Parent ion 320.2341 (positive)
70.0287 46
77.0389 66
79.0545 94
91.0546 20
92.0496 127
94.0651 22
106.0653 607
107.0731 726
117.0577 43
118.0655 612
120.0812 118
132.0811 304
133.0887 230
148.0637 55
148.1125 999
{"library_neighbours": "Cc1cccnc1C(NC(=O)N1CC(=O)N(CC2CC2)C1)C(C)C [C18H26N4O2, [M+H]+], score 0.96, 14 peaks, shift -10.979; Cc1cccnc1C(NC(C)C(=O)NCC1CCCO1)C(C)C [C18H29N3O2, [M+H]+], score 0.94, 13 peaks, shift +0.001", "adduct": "[M+H]+", "candidate_formulas": "C15H30FN3O3 (-0.9 ppm), C18H29N3O2 (+2.7 ppm), C13H27F2N7 (-8.7 ppm), C23H29N (-10.0 ppm); 10 CHNOPSFCl formulas within 10 ppm", "formula": "C18H29N3O2", "precursor_ion": "C18H30N3O2+", "fragments": "148.1125 C10H14N+; 133.0887 C9H11N+; 132.0811 C9H10N+; 107.0731 C7H9N+; 106.0653 C7H8N+", "rdbe": "6", "groups": "urea, pyridine, morpholine", "name": "2-ethyl-2-methyl-N-[2-methyl-1-(3-methylpyridin-2-yl)propyl]morpholine-4-carboxamide", "smiles": "CCC1(C)CN(C(=O)NC(c2ncccc2C)C(C)C)CCO1", "instrument": "Bruker timsTOF Pro 2", "collision_energy": "60 eV", "ccs": "180.3"}
